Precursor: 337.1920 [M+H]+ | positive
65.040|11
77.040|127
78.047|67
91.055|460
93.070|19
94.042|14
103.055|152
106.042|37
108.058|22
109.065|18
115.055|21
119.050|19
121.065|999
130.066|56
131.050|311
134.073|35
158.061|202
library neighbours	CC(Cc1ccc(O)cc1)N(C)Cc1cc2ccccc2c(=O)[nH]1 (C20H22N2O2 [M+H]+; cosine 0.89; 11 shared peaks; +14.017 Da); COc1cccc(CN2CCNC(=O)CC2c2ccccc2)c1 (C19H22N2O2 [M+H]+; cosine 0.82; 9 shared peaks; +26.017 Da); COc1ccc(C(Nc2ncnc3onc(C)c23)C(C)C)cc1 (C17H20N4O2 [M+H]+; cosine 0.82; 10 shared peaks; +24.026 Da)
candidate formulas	C14H24N8S (+0.8 ppm), C21H24N2O2 (+2.8 ppm), C13H25F5N2O2 (+3.3 ppm), C16H25ClN6 (+5.4 ppm), C14H29FN4S2 (+8.8 ppm); 31 CHNOPSFCl formulas within 10 ppm
formula	C21H24N2O2
diagnostic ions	91.055 = benzyl/tropylium; 77.040 = phenyl
smiles	CCC(c1cccc(OC)c1)N(C)Cc1cc2ccccc2c(=O)[nH]1
instrument	Bruker timsTOF Pro 2
collision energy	60 eV
ccs	184.1
